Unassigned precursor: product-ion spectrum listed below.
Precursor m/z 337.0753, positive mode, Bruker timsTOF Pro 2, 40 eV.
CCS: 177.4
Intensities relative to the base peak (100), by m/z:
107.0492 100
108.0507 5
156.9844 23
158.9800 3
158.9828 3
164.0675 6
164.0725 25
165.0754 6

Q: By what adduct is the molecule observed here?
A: [M+H]+
Q: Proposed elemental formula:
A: C16H14ClFN2O3
Q: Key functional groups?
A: amide; benzene ring; aryl fluoride; aryl chloride
Q: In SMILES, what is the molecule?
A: NC(=O)COc1ccc(CNC(=O)c2cccc(F)c2Cl)cc1
Q: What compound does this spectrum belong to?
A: N-{[4-(carbamoylmethoxy)phenyl]methyl}-2-chloro-3-fluorobenzamide
